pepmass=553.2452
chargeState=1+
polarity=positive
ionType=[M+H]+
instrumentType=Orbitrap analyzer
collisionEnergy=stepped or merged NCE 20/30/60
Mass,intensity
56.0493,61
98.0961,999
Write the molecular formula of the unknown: C32H32N4O5. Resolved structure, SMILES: c1cc2cc(C(=O)Nc3cc(NC(=O)c4ccc5c(c4)OCCO5)ccc3C)ccc2nc1OCCN1CCCC1.
